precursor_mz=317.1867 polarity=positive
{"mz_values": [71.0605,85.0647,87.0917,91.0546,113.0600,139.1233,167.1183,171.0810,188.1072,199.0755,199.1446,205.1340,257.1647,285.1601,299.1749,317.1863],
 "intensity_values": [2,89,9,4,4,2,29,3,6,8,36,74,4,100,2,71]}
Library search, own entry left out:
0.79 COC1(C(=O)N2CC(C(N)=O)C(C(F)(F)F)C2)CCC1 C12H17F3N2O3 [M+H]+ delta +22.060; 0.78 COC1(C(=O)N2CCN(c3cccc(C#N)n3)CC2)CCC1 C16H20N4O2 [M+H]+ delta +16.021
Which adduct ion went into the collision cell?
[M+H]+
Deduce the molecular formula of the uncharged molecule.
C18H24N2O3
Identify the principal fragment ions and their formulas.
285.1601 C17H21N2O2+, 205.1340 C12H17N2O+, 199.1446 C10H19N2O2+, 167.1183 C9H15N2O+, 85.0647 C5H9O+
Which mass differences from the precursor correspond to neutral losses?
CH4O (methanol) to 285.1601
Total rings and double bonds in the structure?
8
Any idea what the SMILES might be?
c1cccc(CC(=O)N2CCN(C(=O)C3(OC)CCC3)CC2)c1
MS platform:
Bruker timsTOF Pro 2
Energy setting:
20 eV
Collision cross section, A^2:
179.4
